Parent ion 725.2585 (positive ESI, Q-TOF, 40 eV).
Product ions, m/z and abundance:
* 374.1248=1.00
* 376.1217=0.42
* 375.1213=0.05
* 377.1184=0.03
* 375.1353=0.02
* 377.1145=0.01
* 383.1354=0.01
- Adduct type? [2M+Na]+
- Monoisotopic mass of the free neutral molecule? 351.1350
- what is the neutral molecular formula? C17H22ClN3O3
- What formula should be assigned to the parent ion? C34H44Cl2N6NaO6+
- Sum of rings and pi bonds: 8
